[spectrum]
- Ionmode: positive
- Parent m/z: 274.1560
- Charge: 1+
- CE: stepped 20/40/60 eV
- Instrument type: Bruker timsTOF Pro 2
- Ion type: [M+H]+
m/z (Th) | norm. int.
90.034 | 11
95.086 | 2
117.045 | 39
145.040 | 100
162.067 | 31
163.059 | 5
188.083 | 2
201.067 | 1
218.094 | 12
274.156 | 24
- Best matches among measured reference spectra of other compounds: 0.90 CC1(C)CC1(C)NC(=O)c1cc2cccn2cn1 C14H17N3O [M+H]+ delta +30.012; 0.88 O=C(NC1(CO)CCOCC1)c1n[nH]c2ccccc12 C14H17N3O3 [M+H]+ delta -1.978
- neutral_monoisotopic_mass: 273.1477
- What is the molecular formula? C15H19N3O2
- Assign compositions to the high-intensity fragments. 218.094 C11H12N3O2+; 162.067 C8H8N3O+; 145.040 C8H5N2O+; 117.045 C7H5N2+
- Give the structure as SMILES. CC1(C)CC(NC(=O)c2cc3cccnc3[nH]2)CCO1
